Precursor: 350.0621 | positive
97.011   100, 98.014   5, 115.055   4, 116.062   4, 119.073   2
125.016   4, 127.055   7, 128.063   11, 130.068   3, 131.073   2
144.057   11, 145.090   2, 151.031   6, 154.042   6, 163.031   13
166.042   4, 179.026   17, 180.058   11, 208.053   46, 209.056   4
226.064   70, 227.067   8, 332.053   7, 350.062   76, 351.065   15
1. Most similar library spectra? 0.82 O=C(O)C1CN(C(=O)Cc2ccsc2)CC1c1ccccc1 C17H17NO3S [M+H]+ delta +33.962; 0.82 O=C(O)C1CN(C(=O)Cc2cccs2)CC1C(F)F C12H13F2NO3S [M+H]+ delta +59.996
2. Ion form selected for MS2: [M+H]+
3. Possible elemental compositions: C10H22Cl2N3O2PS (+0.2 ppm), C15H10ClF2N5O (+1.8 ppm), C17H16ClNO3S (+2.5 ppm), C12H16ClF4NO2S (+6.3 ppm), C16H13F2N3S2 (+8.4 ppm); 107 CHNOPSFCl formulas within 10 ppm
4. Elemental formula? C17H16ClNO3S
5. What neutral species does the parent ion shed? H2O (water) to 332.053
6. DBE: 10
7. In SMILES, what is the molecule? O=C(O)C1CN(C(=O)Cc2ccsc2)CC1c1ccc(Cl)cc1
8. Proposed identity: (3S,4R)-4-(4-chlorophenyl)-1-[2-(thiophen-3-yl)acetyl]pyrrolidine-3-carboxylic acid
9. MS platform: Bruker timsTOF Pro 2
10. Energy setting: stepped 20/40/60 eV
11. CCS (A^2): 183.3
